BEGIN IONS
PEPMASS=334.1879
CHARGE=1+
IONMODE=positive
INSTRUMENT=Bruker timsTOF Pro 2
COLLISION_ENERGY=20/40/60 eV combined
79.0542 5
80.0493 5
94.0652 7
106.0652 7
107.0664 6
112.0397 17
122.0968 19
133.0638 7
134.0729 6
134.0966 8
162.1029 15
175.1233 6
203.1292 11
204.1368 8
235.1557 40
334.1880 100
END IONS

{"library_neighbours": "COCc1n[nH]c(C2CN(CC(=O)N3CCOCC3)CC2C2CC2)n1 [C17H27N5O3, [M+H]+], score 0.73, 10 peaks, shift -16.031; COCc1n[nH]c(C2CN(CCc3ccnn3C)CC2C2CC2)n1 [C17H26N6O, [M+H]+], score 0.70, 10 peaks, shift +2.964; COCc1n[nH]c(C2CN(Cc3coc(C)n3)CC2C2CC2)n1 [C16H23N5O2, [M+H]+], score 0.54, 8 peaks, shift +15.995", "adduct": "[M+H]+", "neutral_mass": "333.1801", "candidate_formulas": "C16H23N5O3 (+1.6 ppm), C16H31NO2S2 (+3.0 ppm), C15H27NO7 (+5.6 ppm), C13H27N5O3S (-8.5 ppm); 23 CHNOPSFCl formulas within 10 ppm", "formula": "C16H23N5O3", "fragments": "235.1557 C12H19N4O+, 203.1292 C11H15N4+, 162.1029 C9H12N3+, 134.0729 C7H8N3+, 122.0968 C8H12N+, 112.0397 C5H6NO2+, 106.0652 C7H8N+, 94.0652 C6H8N+", "smiles": "COCc1n[nH]c(C2CN(Cc3cc(OC)no3)CC2C2CC2)n1"}
